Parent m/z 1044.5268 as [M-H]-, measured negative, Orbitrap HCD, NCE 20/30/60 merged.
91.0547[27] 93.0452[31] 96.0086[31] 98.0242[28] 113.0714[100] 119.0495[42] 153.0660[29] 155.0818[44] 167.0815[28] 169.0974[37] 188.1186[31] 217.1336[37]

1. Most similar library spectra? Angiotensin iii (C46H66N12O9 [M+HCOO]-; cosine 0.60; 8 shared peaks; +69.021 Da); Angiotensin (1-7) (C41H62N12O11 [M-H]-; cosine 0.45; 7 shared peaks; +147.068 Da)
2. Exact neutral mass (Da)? 1045.5345
3. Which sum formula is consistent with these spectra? C50H71N13O12
4. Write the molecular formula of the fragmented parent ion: C50H70N13O12-
5. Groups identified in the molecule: carboxylic acid, amide, phenol, primary amine, guanidine, benzene ring, pyrrolidine
6. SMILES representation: CCC(C)C(NC(=O)C(Cc1ccc(O)cc1)NC(=O)C(NC(=O)C(CCCN=C(N)N)NC(=O)C(N)CC(=O)O)C(C)C)C(=O)NC(Cc1cnc[nH]1)C(=O)N1CCCC1C(=O)NC(Cc1ccccc1)C(=O)O
7. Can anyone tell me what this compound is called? Angiotensin ii
